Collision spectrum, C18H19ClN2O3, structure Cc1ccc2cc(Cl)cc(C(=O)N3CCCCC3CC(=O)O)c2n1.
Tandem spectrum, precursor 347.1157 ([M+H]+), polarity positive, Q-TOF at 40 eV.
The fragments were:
141.058 32 C10H7N+
149.016 22
176.027 118 C10H7ClN+
204.022 999 C11H7ClNO+
Ion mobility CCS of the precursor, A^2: 175.9
